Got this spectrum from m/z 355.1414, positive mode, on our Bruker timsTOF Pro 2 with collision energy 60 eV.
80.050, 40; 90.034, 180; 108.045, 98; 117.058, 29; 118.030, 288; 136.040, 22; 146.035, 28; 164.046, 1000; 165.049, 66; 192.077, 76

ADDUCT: [M+H]+
FORMULA: C18H18N4O4
FRAGMENTS: 192.077 C9H10N3O2+, 164.046 C7H6N3O2+, 118.030 C7H4NO+, 108.045 C6H6NO+, 90.034 C6H4N+, 80.050 C5H6N+
GROUPS: ester; amide; methoxy; benzene ring
NAME: [(4-methoxyphenyl)carbamoyl]methyl 1-ethyl-1H-1,2,3-benzotriazole-5-carboxylate
SMILES: CCn1nnc2cc(C(=O)OCC(=O)Nc3ccc(OC)cc3)ccc21
